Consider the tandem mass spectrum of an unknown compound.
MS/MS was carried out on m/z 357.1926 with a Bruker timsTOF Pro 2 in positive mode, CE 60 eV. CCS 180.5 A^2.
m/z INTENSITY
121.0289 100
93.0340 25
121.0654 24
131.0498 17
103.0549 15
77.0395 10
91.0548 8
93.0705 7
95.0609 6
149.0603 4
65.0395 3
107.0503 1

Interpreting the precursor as [M+H]+ gives M = 357.1926 - 1.0073, i.e. 356.1853 Da.
Got 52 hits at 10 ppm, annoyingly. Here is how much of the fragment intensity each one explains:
C12H24N10OS -0.6 ppm, 100%
C19H24N4O3 +1.4 ppm, 100%
C16H25FN4O4 -1.9 ppm, 100%
C17H29N2O4P -3.3 ppm, 100%
Tie-break: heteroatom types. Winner C19H24N4O3 (+1.4 ppm, RDBE 10); runner-up C12H24N10OS needs more element kinds.
Assigned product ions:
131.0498 C9H7O+, loss of C10H18N4O2
121.0654 C8H9O+, loss of C11H16N4O2
121.0289 C7H5O2+, loss of C12H20N4O
103.0549 C8H7+, loss of C11H18N4O3
93.0340 C6H5O+, loss of C13H20N4O2
Pieces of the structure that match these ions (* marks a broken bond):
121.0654 *c1ccccc1OCC
121.0289 *Oc1ccccc1C(*)=O
93.0340 *Oc1ccccc1*
Confirmed: CCOc1ccccc1C(=O)N1CCCC1C(=O)NCc1ccnn1C (C19H24N4O3).
Stereo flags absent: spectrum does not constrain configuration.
